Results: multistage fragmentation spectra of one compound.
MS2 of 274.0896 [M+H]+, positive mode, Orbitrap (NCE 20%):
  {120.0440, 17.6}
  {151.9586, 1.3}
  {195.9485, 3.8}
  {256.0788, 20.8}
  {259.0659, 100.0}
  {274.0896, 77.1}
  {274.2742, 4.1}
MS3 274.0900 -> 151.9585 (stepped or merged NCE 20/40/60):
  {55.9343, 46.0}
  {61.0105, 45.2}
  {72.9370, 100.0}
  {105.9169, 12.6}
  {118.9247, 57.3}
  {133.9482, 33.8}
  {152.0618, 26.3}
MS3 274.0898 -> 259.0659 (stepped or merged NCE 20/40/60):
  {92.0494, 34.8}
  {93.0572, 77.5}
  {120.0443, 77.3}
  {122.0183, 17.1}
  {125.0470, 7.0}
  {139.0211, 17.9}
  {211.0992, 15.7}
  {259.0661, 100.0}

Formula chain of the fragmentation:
C15H16NO2S+ -(CH3)-> C14H13NO2S+
{"formula": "C15H15NO2S", "smiles": "Cc1ccc(C(=O)Cc2ccc([S+](C)[O-])cc2)cn1"}
